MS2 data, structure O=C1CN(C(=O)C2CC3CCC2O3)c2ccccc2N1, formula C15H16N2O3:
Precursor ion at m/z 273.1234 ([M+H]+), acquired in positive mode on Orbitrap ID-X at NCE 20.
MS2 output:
large [over 30%]: 125.0595 [C7H9O2+] 97.0647 [C6H9O+] 273.1231 [C15H17N2O3+] 255.1125 [C15H15N2O2+] | medium [5 to 30%]: 79.0541 [C6H7+] 149.0708 [C8H9N2O+] 81.0334 [C5H5O+] 175.0502 [C9H7N2O2+] 147.0552 [C8H7N2O+] 204.0509 143.0702 213.0638 | small [up to 5%]: 189.0658 [C10H9N2O2+] 81.0698 [C6H9+] 227.1177 [C14H15N2O+] 107.0490 [C7H7O+] 95.0490 [C6H7O+]
